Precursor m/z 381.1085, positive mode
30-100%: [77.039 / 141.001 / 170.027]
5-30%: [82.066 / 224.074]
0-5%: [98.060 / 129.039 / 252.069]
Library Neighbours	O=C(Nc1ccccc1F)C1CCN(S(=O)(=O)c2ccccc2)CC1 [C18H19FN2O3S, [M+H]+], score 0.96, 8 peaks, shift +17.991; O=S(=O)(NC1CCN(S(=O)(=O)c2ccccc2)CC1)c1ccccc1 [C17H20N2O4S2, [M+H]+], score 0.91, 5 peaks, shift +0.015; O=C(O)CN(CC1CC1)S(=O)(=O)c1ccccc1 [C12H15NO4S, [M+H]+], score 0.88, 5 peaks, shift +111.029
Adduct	[M+H]+
Candidate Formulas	C11H18FN6O6P (+0.7 ppm), C18H18F2N2O3S (+1.6 ppm), C18H13FN6O3 (-5.5 ppm), C19H19F2O4P (+6.1 ppm), C12H18ClF5N4O2 (-6.9 ppm); 166 CHNOPSFCl formulas within 10 ppm
Formula	C18H18F2N2O3S
Fragments	224.074 C11H14NO2S+; 170.027 C7H8NO2S+; 141.001 C6H5O2S+; 98.060 C5H8NO+; 82.066 C5H8N+; 77.039 C6H5+
Smiles	O=C(Nc1ccc(F)c(F)c1)C1CCN(S(=O)(=O)c2ccccc2)CC1
Instrument	Bruker timsTOF Pro 2
Collision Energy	40 eV
Ccs	184.3
